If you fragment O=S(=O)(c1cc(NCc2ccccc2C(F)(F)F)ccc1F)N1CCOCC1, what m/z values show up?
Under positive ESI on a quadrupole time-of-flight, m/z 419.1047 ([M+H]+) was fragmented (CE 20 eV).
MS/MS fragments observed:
Tall (30-100%): 159.0421	259.0555	419.1061. Medium (5-30%): 158.0077	379.0929. Short (0-5%): 84.0451	244.0952	245.1022	268.0755	269.0827.
